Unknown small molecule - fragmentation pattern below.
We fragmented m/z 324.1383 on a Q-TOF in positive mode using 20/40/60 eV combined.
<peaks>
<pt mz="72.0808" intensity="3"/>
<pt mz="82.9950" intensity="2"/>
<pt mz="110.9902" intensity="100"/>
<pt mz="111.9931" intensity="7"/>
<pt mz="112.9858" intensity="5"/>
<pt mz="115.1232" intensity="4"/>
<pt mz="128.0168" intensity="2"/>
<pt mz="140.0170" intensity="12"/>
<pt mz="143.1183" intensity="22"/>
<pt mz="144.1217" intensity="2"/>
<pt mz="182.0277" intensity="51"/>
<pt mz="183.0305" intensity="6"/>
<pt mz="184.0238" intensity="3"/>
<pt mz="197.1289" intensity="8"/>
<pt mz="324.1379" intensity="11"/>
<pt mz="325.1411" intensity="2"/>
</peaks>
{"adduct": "[M+H]+", "neutral_mass": "323.1304", "precursor_ion": "C15H22N3O3S+", "fragments": "197.1289 C10H17N2O2+, 182.0277 C8H8NO2S+, 143.1183 C7H15N2O+, 140.0170 C6H6NOS+, 110.9902 C5H3OS+", "formula": "C15H21N3O3S", "rdbe": "7", "groups": "amide, lactam, thiophene", "smiles": "CCN1CCCN(C(=O)CCNC(=O)c2cccs2)CC1=O", "name": "N-[3-(4-ethyl-3-oxo-1,4-diazepan-1-yl)-3-oxopropyl]thiophene-2-carboxamide"}
